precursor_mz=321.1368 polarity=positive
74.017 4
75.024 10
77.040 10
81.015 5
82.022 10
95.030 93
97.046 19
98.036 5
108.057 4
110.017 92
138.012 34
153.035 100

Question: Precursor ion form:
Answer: [M+H]+
Question: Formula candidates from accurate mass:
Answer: C15H17FN4O3 (+3.3 ppm), C15H25FO2S2 (+4.8 ppm), C10H23F2N2O5P (-5.4 ppm), C9H18FN8O2P (+6.5 ppm), C10H20N6O4S (+8.9 ppm); 49 CHNOPSFCl formulas within 10 ppm
Question: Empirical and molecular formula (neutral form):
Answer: C15H17FN4O3
Question: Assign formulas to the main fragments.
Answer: 153.035 C8H6FO2+, 97.046 C6H6F+, 95.030 C6H4F+, 82.022 C5H3F+, 81.015 C5H2F+
Question: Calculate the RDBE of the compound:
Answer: 9
Question: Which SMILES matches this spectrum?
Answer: C1(CNC(=O)c2cc(F)ccc2OC)CCC(c2ncn[nH]2)O1
Question: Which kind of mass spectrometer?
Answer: Bruker timsTOF Pro 2
Question: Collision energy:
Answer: 60 eV
Question: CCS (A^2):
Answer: 174.7
